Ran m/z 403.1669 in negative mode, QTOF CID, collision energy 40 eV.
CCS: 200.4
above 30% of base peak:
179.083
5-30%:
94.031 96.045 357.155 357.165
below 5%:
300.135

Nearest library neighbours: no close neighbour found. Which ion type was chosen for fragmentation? [M+HCOO]-. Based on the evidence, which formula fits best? C23H22N2O2. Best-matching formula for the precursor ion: C24H23N2O4-. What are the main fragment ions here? 179.083 C9H11N2O2-, 96.045 C5H6NO-, 94.031 C5H4NO-. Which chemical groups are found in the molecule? amide; benzene ring. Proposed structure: Cc1noc(C)c1C(=O)NCC1CC2c3ccccc3C1c1ccccc12.
